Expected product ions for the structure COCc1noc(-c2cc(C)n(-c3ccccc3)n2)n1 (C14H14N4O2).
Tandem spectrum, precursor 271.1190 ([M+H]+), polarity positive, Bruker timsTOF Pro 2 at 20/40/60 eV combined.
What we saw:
strong (>30%): 185.072 241.109
medium (5-30%): 77.039 83.025 89.039 116.050 130.066 142.054 157.077 209.083 227.093 271.120
weak (<5%): 128.063 144.045 159.092 198.104
CCS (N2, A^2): 162.5
